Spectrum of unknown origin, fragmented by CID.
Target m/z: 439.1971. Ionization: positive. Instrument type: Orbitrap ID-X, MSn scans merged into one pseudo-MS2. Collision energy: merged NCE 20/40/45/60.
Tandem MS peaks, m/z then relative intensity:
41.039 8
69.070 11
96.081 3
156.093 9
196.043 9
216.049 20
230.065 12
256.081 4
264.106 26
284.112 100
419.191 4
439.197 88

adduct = [M+H]+
formula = C19H22F4N8
smiles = CCc1ncnc(N(C)CC2CCN(c3ccc4nnc(C(F)(F)F)n4n3)CC2)c1F
